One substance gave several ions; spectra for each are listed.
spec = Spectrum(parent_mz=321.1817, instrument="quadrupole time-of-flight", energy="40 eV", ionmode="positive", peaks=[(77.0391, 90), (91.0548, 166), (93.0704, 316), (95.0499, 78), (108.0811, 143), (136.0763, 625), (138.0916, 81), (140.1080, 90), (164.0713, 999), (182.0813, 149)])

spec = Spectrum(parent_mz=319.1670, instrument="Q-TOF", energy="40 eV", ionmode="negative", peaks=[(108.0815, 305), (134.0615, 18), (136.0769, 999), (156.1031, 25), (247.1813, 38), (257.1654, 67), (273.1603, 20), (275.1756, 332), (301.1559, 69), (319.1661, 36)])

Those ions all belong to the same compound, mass 320.1744 from 321.1817 as [M+H]+, 320.1743 from 319.1670 as [M-H]-.
FORMULA: C17H24N2O4
FRAGMENTS: from the [M+H]+ precursor, 182.0813 C9H12NO3+, 164.0713 C9H10NO2+, 136.0763 C8H10NO+, 93.0704 C7H9+, 91.0548 C7H7+
SMILES: CC(C)c1cc(C(=O)N2CCCCC2CCC(=O)O)cc(O)n1
